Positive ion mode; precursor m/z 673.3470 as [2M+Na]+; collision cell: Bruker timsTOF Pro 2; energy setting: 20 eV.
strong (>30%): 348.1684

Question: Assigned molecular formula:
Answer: C19H23N3O2
